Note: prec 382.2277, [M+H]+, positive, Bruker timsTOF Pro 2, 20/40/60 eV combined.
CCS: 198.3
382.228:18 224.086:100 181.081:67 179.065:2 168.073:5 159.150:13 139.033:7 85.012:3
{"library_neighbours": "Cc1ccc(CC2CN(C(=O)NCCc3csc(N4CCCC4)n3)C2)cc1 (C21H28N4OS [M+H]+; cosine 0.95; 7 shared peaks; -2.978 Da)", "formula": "C18H31N5O2S", "fragments": "224.086 C10H14N3OS+, 181.081 C9H13N2S+, 168.073 C8H12N2S+, 159.150 C8H19N2O+, 139.033 C6H7N2S+", "smiles": "CC(O)CN1CCN(C(=O)NCCc2csc(N3CCCC3)n2)CC1C"}
